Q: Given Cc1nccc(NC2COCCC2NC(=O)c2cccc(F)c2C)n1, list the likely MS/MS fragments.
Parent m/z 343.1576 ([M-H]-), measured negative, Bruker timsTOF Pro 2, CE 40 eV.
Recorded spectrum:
30-100% | 89.0402 [C7H5-], 108.0573 [C5H6N3-], 109.0465 [C7H6F-], 233.1039 [C11H13N4O2-]
5-30% | 134.0716 [C7H8N3-], 160.0884 [C9H10N3-], 204.0826 [C12H11FNO-], 343.1569 [C18H20FN4O2-]
0-5% | 152.0499 [C11H6N-], 178.0683 [C10H9FNO-], 190.0968, 190.1007
